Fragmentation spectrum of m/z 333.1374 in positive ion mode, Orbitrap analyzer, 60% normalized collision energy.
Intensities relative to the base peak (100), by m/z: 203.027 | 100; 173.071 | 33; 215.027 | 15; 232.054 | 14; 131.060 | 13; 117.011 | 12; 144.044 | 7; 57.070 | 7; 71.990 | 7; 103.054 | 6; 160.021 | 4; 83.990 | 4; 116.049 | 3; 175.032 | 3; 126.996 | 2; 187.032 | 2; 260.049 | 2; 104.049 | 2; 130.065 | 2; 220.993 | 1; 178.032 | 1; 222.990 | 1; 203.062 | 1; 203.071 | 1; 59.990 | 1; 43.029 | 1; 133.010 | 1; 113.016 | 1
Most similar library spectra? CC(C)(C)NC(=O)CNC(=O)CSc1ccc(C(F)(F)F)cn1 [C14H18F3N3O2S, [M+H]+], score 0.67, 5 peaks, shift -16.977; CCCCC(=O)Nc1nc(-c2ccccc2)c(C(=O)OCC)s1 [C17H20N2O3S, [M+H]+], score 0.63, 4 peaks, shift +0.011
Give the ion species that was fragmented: [M+H]+
Possible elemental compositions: C16H20N4O2S (-1.7 ppm), C10H23Cl2FN6O (+2.0 ppm), C11H23F3N4S2 (-4.5 ppm); 31 CHNOPSFCl formulas within 5 ppm
Determine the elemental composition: C16H20N4O2S
Main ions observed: 215.027 C11H7N2OS+, 203.027 C10H7N2OS+, 173.071 C10H9N2O+
Substructure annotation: amide, thioether, benzene ring, pyrimidine
Best-matching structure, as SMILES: CC(C)(C)NC(=O)CSc1nc(=O)c(-c2ccccc2)c(N)[nH]1
